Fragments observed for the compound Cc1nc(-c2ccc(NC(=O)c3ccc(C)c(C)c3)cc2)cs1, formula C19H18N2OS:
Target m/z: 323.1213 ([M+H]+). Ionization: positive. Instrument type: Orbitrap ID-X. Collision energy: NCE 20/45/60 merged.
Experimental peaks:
91.0541	331	C7H7+
105.0698	218	C8H9+
123.0804	86
133.0648	881	C9H9O+
133.0757	129
134.0712	86
187.1231	51
189.0482	169	C10H9N2S+
323.1213	999	C19H19N2OS+
